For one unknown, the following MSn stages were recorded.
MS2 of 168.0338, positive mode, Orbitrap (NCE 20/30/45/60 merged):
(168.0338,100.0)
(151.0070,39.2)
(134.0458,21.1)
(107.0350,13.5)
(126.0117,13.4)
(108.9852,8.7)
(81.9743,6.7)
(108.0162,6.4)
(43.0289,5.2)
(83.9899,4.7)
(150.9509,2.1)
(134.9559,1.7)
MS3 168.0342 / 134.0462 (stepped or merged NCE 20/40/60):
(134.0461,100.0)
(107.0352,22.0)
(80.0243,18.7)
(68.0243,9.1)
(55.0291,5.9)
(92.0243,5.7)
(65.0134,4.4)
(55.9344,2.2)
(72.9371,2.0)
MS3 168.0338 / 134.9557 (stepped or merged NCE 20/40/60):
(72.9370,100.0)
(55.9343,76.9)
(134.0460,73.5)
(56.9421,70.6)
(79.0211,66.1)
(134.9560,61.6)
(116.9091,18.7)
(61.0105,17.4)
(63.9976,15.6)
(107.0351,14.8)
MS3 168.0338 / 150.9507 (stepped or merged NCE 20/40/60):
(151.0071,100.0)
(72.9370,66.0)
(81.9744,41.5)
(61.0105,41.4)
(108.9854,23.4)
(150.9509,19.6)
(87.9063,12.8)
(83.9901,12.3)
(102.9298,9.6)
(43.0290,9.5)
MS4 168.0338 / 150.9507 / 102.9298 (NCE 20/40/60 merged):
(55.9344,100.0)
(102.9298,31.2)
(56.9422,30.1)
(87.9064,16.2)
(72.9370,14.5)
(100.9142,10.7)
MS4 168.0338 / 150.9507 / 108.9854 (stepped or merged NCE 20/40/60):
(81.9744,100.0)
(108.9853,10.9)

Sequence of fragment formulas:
C5H6N5S+, minus H2S gives C5H4N5+
Q: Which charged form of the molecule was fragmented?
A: [M+H]+
Q: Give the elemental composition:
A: C5H5N5S
Q: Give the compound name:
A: 6-Thioguanine
Q: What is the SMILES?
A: Nc1nc(S)c2[nH]cnc2n1
Q: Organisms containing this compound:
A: Paris polyphylla
